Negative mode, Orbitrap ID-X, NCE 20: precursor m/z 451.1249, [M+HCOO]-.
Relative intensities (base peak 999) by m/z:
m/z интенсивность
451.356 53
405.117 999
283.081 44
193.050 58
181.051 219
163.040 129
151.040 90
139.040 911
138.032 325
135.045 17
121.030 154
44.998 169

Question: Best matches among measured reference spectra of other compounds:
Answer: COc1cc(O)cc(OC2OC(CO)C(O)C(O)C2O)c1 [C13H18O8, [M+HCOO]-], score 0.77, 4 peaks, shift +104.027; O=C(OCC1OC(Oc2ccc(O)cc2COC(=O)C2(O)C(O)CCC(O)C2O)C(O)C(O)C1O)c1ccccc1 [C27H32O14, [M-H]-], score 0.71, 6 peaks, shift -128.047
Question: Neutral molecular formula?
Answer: C20H22O9
Question: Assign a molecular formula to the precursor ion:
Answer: C21H23O11-
Question: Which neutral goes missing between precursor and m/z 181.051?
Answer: C12H14O7
Question: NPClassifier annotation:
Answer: Shikimates and Phenylpropanoids / Phenolic acids (C6-C1)
Question: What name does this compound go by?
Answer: Nigracin
Question: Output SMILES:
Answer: O=C(OCC1OC(Oc2ccc(O)cc2CO)C(O)C(O)C1O)c1ccccc1
Question: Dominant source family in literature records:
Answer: Salicaceae
